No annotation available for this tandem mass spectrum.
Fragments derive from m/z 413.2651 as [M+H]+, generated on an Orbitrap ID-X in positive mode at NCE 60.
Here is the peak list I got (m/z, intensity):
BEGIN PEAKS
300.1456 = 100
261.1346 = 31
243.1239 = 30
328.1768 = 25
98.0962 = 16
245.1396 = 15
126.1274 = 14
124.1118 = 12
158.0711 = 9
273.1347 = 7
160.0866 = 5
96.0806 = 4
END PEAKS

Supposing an [M+H]+ ion, M works out to 413.2651 - 1.0073 = 412.2578 Da.
Accurate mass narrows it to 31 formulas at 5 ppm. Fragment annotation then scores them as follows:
C17H33ClN10 0.0 ppm, 97%
C19H36ClF3N4 -0.6 ppm, 78%
C22H40N2OS2 -0.9 ppm, 95%
C22H32N6O2 -2.1 ppm, 100%
C17H35F3N6S -4.3 ppm, 84%
On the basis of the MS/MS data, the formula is C22H32N6O2 (-2.1 ppm; 10 rings and double bonds).
Going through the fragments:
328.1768 C17H22N5O2+, loss of piperidine (C5H11N)
300.1456 C15H18N5O2+, loss of C7H15N
245.1396 C13H17N4O+, loss of C9H16N2O
243.1239 C13H15N4O+, loss of C9H18N2O
98.0962 C6H12N+, loss of C16H21N5O2
The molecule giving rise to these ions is Cc1cc(C)c2c(N3CCOCC3)nc(C(=O)NCCCN3CCCCC3)nc2n1 (C22H32N6O2).
